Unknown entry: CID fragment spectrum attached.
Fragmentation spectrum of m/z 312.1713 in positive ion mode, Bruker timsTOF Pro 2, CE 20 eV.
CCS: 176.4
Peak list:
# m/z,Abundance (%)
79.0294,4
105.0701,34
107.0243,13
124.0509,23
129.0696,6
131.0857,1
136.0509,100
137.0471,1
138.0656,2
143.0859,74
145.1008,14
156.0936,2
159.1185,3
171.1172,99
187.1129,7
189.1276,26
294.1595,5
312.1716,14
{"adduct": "[M+H]+", "formula": "C18H21N3O2", "name": "N-{[2-(4-methylphenyl)oxan-3-yl]methyl}pyrazine-2-carboxamide", "smiles": "Cc1ccc(C2OCCCC2CNC(=O)c2cnccn2)cc1"}
